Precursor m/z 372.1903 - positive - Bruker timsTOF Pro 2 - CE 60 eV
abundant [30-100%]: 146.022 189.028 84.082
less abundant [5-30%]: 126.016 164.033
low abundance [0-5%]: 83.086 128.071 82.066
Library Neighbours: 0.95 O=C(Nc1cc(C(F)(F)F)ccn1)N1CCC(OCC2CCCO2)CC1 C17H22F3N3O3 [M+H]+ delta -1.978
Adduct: [M+H]+
Candidate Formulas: C13H22FN9O3 (+0.2 ppm), C15H34ClN3OS2 (-0.4 ppm), C18H24F3N3O2 (+2.6 ppm), C16H29N5OS2 (+4.5 ppm); 59 CHNOPSFCl formulas within 10 ppm
Formula: C18H24F3N3O2
Fragments: 189.028 C7H4F3N2O+; 146.022 C6H3F3N+; 84.082 C5H10N+
Diagnostic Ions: 84.082 = tetrahydropyridinium (piperidine type)
Smiles: O=C(Nc1cc(C(F)(F)F)ccn1)N1CCC(OCC2CCCC2)CC1
Name: 4-(cyclopentylmethoxy)-N-[4-(trifluoromethyl)pyridin-2-yl]piperidine-1-carboxamide
